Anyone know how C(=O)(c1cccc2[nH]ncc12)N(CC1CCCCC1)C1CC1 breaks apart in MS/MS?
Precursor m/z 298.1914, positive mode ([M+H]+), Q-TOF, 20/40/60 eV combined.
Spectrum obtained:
90.034/14.7
117.046/36.3
145.041/100.0
159.093/3.1
298.192/5.2
Ion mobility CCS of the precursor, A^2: 173.7
